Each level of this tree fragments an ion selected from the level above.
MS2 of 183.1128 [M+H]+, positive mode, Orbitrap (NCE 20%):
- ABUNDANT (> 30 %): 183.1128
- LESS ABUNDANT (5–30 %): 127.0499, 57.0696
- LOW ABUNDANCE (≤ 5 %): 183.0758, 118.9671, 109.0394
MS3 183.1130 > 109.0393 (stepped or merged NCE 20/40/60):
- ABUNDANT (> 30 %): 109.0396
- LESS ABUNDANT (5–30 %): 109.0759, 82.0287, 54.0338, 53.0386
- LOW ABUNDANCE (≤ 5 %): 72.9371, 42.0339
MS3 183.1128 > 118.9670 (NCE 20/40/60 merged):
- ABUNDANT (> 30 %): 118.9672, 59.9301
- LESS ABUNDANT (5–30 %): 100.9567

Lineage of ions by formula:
C9H15N2O2+ -(C4H10O)-> C5H5N2O+
Formula	C9H14N2O2
Smiles	Cn1cc(C(=O)O)c(C(C)(C)C)n1
